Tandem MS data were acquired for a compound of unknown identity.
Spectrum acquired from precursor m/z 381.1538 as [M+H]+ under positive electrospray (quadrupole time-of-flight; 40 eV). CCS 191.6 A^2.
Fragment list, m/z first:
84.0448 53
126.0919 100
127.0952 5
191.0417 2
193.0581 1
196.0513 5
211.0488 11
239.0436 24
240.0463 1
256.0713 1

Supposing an [M+H]+ ion, M works out to 381.1538 - 1.0073 = 380.1465 Da.
formula_candidates=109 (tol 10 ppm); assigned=C18H19F3N4O2; error=+1.3 ppm; rdbe=10
Peak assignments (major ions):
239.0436 C11H6F3N2O+, loss of C7H14N2O
211.0488 C10H6F3N2+, loss of C8H14N2O2
126.0919 C7H12NO+, loss of C11H8F3N3O
84.0448 C4H6NO+, loss of C14H14F3N3O
These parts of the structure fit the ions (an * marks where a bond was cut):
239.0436 *C(=O)c1cccc(-n2nccc2C(F)(F)F)c1
211.0488 *c1cccc(-n2nccc2C(F)(F)F)c1
126.0919 *C1CC(=O)N(C(C)C)C1
Match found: C18H19F3N4O2 / CC(C)N1CC(NC(=O)c2cccc(-n3nccc3C(F)(F)F)c2)CC1=O
